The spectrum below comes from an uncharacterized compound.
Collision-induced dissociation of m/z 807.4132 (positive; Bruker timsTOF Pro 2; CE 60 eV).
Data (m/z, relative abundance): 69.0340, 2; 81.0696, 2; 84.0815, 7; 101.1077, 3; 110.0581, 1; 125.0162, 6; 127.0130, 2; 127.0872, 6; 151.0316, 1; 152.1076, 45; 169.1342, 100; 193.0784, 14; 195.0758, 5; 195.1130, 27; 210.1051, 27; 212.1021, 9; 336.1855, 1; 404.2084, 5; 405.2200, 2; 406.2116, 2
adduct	[2M+H]+
neutral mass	403.2027
fragments	210.1051 C12H17ClN+, 195.1130 C10H15N2O2+, 193.0784 C12H14Cl+, 169.1342 C9H17N2O+, 152.1076 C9H14NO+
formula	C22H30ClN3O2
groups	amide, urea, benzene ring, piperidine, aryl chloride
smiles	O=C(NCC1(c2cccc(Cl)c2)CCCC1)NC1CCN(C(=O)C2CC2)CC1
name	3-{[1-(3-chlorophenyl)cyclopentyl]methyl}-1-(1-cyclopropanecarbonylpiperidin-4-yl)urea
